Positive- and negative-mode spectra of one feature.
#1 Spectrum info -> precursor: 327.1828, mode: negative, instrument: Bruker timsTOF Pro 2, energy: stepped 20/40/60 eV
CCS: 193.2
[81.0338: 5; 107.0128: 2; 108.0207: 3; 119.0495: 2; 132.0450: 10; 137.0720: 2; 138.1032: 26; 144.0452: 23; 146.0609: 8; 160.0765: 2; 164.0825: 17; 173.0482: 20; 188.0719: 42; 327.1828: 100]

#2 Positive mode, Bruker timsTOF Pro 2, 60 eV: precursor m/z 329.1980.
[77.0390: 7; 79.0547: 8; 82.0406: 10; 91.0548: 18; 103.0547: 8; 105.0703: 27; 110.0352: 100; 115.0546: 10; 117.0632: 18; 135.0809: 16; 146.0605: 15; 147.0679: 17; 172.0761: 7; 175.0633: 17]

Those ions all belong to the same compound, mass 328.1901 from 327.1828 as [M-H]-; 328.1907 from 329.1980 as [M+H]+.
MolecularFormula:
C18H24N4O2
Fragment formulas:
from the [M-H]- precursor, 188.0719 C11H10NO2-; 164.0825 C8H10N3O-; 144.0452 C9H6NO-; 138.1032 C7H12N3-; 132.0450 C8H6NO-
Suggested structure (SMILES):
COc1cccc2c1CCN(C(=O)Nc1cnn(CC(C)C)c1)C2
